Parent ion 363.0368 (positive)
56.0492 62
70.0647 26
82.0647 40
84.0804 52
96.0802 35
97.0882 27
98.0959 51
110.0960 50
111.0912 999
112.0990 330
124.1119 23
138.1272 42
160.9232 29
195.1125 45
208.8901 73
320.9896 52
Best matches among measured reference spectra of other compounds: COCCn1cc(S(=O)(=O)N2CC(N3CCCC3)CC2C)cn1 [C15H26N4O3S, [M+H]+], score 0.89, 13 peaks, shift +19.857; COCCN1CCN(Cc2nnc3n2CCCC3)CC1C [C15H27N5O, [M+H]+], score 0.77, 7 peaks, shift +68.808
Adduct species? [M+H]+
Formula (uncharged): C13H19BrN2O3S
What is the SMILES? CC1CC(N2CCCC2)CN1S(=O)(=O)c1occc1Br
Which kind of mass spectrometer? Orbitrap ID-X
CE: NCE 45
